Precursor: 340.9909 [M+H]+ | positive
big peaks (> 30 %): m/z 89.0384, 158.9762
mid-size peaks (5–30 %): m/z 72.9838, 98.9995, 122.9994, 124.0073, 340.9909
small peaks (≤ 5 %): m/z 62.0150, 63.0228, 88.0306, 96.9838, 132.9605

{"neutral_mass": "339.9840", "formula": "C14H10Cl2N2O2S", "fragments": "158.9762 C7H5Cl2+, 124.0073 C7H5Cl+, 122.9994 C7H4Cl+, 89.0384 C7H5+", "smiles": "Cc1nn(Cc2ccc(Cl)cc2Cl)c2sc(C(=O)O)cc12", "instrument": "Orbitrap ID-X, MSn scans merged into one pseudo-MS2", "collision_energy": "stepped or merged NCE 20/30/40/60"}
